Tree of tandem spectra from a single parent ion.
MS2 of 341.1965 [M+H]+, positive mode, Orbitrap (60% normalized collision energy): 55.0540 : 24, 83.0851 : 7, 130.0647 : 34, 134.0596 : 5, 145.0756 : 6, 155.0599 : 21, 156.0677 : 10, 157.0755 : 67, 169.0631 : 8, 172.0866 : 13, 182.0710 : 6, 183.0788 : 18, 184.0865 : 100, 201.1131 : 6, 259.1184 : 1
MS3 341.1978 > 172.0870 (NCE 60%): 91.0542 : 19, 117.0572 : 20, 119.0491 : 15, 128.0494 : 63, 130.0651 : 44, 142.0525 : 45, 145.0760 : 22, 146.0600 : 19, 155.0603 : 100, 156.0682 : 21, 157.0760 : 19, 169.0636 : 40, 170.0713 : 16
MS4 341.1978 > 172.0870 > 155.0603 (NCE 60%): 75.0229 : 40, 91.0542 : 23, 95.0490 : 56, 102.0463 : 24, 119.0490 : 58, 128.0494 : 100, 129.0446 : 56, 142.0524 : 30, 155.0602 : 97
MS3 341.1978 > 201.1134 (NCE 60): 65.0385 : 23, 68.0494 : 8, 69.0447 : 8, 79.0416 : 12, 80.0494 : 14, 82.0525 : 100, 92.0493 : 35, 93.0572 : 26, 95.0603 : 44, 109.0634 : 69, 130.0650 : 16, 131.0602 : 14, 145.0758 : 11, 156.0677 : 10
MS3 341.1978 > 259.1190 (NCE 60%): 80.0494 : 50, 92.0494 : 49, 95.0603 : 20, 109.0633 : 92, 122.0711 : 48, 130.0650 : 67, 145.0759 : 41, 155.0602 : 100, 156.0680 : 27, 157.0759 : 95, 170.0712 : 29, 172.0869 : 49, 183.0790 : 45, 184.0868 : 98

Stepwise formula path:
C19H25N4O2+ -(C9H15NO2)-> C10H10N3+ -(H3N)-> C10H7N2+
C19H25N4O2+ -(C8H12O2)-> C11H13N4+
C19H25N4O2+ -(C6H10)-> C13H15N4O2+
Q: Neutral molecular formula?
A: C19H24N4O2
Q: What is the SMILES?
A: O=C(COC1CCCCC1)N1CCc2[nH]cnc2C1c1cccnc1
